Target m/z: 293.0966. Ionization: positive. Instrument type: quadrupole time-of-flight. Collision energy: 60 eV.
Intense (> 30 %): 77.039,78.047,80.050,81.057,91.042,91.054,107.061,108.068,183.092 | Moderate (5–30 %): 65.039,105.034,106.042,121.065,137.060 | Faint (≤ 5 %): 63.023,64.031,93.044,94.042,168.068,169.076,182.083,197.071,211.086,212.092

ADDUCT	[M+H]+
FORMULA	C14H16N2O3S
SMILES	c1(S(=O)(=O)Nc2ncccc2C)ccc(OC)cc1C
NAME	4-methoxy-2-methyl-N-(3-methylpyridin-2-yl)benzene-1-sulfonamide
